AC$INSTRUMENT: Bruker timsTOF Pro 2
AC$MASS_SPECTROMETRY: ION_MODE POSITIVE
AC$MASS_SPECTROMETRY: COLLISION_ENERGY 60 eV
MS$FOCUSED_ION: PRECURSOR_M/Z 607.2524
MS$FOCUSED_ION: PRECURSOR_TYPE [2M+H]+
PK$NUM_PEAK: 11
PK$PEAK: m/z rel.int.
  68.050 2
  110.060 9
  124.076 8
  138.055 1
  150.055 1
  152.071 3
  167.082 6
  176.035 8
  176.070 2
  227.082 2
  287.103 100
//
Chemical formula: C15H17N3O4. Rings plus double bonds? 9. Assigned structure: NC(=O)c1ccc(OC)c(NC(=O)Cc2c(C)noc2C)c1.
